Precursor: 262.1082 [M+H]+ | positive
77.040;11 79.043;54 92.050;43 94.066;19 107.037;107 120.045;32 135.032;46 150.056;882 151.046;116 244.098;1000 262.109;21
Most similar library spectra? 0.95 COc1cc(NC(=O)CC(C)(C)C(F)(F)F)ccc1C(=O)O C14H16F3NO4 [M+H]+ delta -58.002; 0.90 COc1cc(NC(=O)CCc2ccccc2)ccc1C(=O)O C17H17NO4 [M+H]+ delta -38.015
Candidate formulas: C15H11N5 (-2.0 ppm), C14H15NO4 (+3.1 ppm), C8H17F2NO6 (-5.6 ppm), C15H16FNS (+8.3 ppm), C7H12FN7O3 (+9.0 ppm); 19 CHNOPSFCl formulas within 10 ppm
Neutral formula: C14H15NO4
Main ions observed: 244.098 C14H14NO3+, 150.056 C8H8NO2+, 135.032 C7H5NO2+, 120.045 C7H6NO+, 107.037 C6H5NO+, 92.050 C6H6N+, 79.043 C5H5N+
Structure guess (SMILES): COc1cc(NC(=O)C2CC=CC2)ccc1C(=O)O
Compound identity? 4-(cyclopent-3-ene-1-amido)-2-methoxybenzoic acid
Instrument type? Bruker timsTOF Pro 2
CE: stepped 20/40/60 eV
CCS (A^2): 162.2
